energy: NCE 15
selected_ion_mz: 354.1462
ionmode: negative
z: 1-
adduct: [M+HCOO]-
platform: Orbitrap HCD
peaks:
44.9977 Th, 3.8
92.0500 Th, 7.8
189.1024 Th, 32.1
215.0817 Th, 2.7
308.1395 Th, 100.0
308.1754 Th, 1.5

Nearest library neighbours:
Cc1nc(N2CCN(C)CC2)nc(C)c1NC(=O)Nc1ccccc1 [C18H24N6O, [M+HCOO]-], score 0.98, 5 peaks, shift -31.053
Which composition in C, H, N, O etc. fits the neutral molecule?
C18H19N3O2
Key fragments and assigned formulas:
308.1395 C18H18N3O2-; 189.1024 C11H13N2O-; 92.0500 C6H6N-
List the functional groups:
lactam; urea; benzene ring
Proposed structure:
Cc1ccc(NC(=O)Nc2ccccc2)cc1N1CCCC1=O
